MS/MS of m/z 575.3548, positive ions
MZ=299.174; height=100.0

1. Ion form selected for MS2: [2M+Na]+
2. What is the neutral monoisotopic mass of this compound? 276.1838
3. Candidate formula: C16H24N2O2
4. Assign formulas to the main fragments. 299.174 C16H24N2NaO2+
5. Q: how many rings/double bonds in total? 6
6. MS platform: Bruker timsTOF Pro 2
7. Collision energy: stepped 20/40/60 eV
8. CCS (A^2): 255.1
